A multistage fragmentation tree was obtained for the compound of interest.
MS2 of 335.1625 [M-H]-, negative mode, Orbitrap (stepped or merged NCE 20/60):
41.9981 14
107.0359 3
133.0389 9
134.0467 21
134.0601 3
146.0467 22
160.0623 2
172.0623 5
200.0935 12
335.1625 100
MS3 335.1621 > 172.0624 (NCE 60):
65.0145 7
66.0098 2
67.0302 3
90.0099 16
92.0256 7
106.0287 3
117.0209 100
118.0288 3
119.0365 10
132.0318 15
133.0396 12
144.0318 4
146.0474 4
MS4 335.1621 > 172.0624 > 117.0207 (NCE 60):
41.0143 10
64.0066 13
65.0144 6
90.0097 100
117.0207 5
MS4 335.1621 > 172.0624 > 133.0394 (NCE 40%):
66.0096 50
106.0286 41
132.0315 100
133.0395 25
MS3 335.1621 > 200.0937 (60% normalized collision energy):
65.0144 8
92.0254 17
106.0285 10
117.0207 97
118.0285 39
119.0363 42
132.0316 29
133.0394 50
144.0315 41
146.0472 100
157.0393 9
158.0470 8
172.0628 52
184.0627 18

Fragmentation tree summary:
C18H19N6O- -(C10H13NO)-> C8H6N5- -(C3H5N)-> C5HN4-
C18H19N6O- -(C10H13NO)-> C8H6N5- -(C3H3)-> C5H3N5-
C18H19N6O- -(C8H9NO)-> C10H10N5-
Elemental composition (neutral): C18H20N6O
Predicted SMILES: Cc1ccccc1C(=O)NC1CCN(c2ncnc3nc[nH]c23)CC1
